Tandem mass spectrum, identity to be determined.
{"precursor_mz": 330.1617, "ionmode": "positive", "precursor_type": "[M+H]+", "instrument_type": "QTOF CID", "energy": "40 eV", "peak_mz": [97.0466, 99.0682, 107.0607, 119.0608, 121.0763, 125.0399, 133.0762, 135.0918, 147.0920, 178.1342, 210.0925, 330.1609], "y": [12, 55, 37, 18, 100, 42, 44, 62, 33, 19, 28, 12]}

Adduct [M+H]+ -> M = 330.1617 - 1.0073 = 329.1544 Da
formula_candidates=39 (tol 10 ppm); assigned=C18H20FN3O2; error=+1.4 ppm; rdbe=10
My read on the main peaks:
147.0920 C9H11N2+, loss of C9H10FNO2
135.0918 C8H11N2+, loss of C10H10FNO2
133.0762 C8H9N2+, loss of C10H12FNO2
125.0399 C7H6FO+, loss of C11H15N3O
121.0763 C7H9N2+, loss of C11H12FNO2
107.0607 C6H7N2+, loss of C12H14FNO2
99.0682 C5H9NO+, loss of C13H12FN2O
Putative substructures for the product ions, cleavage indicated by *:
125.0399 *COc1cccc(F)c1
Solution: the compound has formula C18H20FN3O2 and SMILES O=C(COc1cccc(F)c1)N1CCCN(c2ccccn2)CC1.
Exact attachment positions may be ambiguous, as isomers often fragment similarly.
